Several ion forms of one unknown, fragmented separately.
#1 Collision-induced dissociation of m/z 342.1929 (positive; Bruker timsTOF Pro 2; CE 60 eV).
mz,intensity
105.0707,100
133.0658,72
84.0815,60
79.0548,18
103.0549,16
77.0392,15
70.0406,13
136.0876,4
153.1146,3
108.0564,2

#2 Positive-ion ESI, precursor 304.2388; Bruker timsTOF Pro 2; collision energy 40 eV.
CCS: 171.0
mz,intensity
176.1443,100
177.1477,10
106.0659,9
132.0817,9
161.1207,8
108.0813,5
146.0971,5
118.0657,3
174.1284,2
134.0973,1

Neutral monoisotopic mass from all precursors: 303.2297 from 342.1929 as [M+K]+; 303.2315 from 304.2388 as [M+H]+.
formula	C18H29N3O
fragments	from the [M+H]+ precursor, 176.1443 C12H18N+; 161.1207 C11H15N+; 132.0817 C9H10N+; 108.0813 C7H10N+; 106.0659 C7H8N+
smiles	CC(C)C(C)Nc1ccccc1CN1CCCC(C(N)=O)C1
name	1-({2-[(3-methylbutan-2-yl)amino]phenyl}methyl)piperidine-3-carboxamide
